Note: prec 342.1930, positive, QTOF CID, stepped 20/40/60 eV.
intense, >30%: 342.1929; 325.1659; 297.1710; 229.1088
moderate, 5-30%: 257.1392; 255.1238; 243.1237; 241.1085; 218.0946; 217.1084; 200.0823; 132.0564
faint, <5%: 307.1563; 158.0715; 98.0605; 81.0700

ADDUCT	[M+H]+
NEUTRAL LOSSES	H3N (ammonia) to 325.1659; CH3NO (formamide (or NH3 + CO)) to 297.1710
FORMULA	C18H23N5O2
RDBE	10
SMILES	Cc1nc(-c2ccc(N3CC(C(N)=O)CCC3C)nc2)[nH]c(=O)c1C
